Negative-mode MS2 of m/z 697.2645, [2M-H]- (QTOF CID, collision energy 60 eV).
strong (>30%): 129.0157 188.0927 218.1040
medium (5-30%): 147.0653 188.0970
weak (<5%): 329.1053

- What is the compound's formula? C16H17F2N5O2
- Output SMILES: C(Nc1cc(CC)nc2ncnn12)C(O)COc1ccc(F)c(F)c1
